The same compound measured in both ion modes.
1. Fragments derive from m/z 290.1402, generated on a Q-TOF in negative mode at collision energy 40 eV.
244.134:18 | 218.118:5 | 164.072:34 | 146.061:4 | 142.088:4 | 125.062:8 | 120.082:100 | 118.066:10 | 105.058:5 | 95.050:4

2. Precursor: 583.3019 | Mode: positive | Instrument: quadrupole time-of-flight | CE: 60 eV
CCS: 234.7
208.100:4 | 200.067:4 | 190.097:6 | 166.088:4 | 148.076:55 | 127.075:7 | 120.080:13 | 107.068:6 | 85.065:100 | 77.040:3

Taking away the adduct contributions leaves 291.1475 from 290.1402 as [M-H]-, 291.1473 from 583.3019 as [2M+H]+.
Formula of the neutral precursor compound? C16H21NO4. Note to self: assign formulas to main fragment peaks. from the [2M+H]+ precursor, 166.088 C9H12NO2+; 148.076 C9H10NO+; 127.075 C7H11O2+; 120.080 C8H10N+; 85.065 C5H9O+. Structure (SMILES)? O=C(O)CCc1cccc(NC(=O)CC2CCCCO2)c1.
